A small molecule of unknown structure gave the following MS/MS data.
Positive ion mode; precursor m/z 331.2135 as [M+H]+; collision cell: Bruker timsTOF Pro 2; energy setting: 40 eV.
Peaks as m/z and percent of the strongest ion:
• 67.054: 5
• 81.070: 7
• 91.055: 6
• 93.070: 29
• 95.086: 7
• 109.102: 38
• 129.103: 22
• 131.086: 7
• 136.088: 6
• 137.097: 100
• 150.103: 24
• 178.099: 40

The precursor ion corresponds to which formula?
C18H27N4O2+
Based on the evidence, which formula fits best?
C18H26N4O2
Anyone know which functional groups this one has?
amide, lactam, pyrazole
Compound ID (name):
N-[(2R,3R)-2-(1-methyl-1H-pyrazol-5-yl)-6-oxopiperidin-3-yl]-2-(4-methylcyclohexylidene)acetamide
Give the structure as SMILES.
CC1CCC(=CC(=O)NC2CCC(=O)NC2c2ccnn2C)CC1
